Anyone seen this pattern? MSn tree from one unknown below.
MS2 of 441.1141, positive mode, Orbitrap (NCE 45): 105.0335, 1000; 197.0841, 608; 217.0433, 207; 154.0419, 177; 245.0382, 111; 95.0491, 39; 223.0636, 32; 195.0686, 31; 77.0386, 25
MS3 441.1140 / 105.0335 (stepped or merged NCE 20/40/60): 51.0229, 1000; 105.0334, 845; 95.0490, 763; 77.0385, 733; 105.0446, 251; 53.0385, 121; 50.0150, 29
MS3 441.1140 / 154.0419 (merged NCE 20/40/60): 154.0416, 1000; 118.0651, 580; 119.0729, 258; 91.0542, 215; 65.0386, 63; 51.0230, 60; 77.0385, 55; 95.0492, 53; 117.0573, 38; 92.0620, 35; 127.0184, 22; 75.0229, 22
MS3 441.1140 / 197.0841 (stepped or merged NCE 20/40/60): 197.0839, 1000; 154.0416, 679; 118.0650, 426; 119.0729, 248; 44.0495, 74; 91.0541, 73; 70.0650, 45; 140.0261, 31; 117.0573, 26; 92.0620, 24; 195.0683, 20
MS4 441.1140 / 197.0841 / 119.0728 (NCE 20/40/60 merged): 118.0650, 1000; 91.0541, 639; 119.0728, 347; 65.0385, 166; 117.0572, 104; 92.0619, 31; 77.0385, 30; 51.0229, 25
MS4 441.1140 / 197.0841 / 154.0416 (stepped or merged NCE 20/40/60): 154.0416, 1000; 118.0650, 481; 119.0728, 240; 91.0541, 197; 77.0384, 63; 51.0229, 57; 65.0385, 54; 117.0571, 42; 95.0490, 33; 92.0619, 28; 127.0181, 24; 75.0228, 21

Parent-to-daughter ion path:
C22H22ClN4O2S+, minus C15H17ClN4OS gives C7H5O+
C22H22ClN4O2S+, minus C14H13N3O2S gives C8H9ClN+
C22H22ClN4O2S+, minus C12H8N2O2S gives C10H14ClN2+, minus C2H5ClN gives C8H9N+
C22H22ClN4O2S+, minus C12H8N2O2S gives C10H14ClN2+, minus C2H5N gives C8H9ClN+
ADDUCT	[M+H]+
FORMULA	C22H21ClN4O2S
SMILES	O=C(Nc1nc(CC(=O)N2CCN(c3ccccc3Cl)CC2)cs1)c1ccccc1
